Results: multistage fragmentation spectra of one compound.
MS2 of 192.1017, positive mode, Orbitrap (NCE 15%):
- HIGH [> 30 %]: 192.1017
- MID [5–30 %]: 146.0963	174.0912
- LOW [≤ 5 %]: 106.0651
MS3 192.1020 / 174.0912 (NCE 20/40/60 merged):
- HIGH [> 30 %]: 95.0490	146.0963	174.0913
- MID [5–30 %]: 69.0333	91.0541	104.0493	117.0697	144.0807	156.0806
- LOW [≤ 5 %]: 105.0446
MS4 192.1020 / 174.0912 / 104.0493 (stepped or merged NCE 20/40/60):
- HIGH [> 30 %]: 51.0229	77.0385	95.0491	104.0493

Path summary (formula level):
C11H14NO2+, minus H2O gives C11H12NO+, minus C4H6O gives C7H6N+
- What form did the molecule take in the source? [M+H]+
- What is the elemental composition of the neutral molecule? C11H13NO2
- Elucidated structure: O=C(O)C1CCN(c2ccccc2)C1
